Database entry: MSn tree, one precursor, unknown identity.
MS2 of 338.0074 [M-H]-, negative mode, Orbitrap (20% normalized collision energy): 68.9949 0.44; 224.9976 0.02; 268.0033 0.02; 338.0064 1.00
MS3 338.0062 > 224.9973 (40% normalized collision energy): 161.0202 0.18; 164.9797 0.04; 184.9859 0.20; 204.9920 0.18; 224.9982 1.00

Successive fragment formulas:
C13H6F6NOS- -(C2H2F3NO)-> C11H4F3S-
1. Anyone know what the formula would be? C13H7F6NOS
2. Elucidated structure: c1ccc(-c2ccc(NC(=O)C(F)(F)F)s2)c(C(F)(F)F)c1
